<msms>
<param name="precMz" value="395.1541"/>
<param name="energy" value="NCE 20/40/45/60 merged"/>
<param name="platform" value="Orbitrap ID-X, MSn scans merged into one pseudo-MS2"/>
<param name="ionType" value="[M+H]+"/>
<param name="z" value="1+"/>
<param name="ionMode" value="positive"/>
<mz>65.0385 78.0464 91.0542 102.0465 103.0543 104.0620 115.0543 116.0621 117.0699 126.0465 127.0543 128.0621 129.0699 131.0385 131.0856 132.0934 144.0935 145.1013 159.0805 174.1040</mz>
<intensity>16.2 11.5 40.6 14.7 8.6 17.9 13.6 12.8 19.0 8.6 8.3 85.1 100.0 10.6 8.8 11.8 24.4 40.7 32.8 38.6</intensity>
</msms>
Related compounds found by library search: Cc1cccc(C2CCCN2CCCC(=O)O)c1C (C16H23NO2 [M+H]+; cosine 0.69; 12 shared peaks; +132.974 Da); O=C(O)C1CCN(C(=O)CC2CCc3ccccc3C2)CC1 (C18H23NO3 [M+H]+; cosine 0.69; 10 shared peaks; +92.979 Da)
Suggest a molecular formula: C21H22N4O2S
Write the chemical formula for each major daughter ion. 174.1040 C12H14O+, 145.1013 C11H13+, 129.0699 C10H9+, 128.0621 C10H8+, 91.0542 C7H7+
Q: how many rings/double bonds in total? 13
Identify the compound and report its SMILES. Nn1c(COc2ccccc2)nnc1SCC(=O)c1ccc2c(c1)CCCC2
Identified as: 2-{[4-amino-5-(phenoxymethyl)-4H-1,2,4-triazol-3-yl]sulfanyl}-1-(5,6,7,8-tetrahydro-2-naphthalenyl)ethanone
